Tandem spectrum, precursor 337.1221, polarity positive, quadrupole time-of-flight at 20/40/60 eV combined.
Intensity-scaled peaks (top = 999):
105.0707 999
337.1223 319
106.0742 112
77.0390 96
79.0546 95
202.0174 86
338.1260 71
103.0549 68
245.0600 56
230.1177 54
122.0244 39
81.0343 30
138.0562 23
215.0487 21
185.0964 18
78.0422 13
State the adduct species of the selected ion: [M+H]+
Write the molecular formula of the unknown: C16H20N2O4S
Major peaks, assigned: 245.0600 C9H13N2O4S+, 230.1177 C14H16NO2+, 202.0174 C7H8NO4S+, 122.0244 C6H4NO2+, 105.0707 C8H9+, 103.0549 C8H7+, 79.0546 C6H7+, 77.0390 C6H5+
Neutral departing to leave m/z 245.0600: C7H8
Any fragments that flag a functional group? 77.0390 = phenyl
Compound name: 5-(methanesulfonamidomethyl)-N-methyl-N-[(2-methylphenyl)methyl]furan-2-carboxamide
Enter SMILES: Cc1ccccc1CN(C)C(=O)c1ccc(CNS(C)(=O)=O)o1
